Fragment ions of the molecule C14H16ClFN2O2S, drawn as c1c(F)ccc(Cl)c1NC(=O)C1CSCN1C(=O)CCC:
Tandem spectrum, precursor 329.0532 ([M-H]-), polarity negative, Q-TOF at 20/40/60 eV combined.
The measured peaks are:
[84.976,6] [C3HOS-]
[108.026,9] [C6H3FN-]
[144.002,86] [C6H4ClFN-]
[213.024,78] [C9H7ClFN2O-]
[229.985,7] [C9H6ClFNOS-]
[259.012,100] [C10H9ClFN2OS-]
[329.054,46] [C14H15ClFN2O2S-]
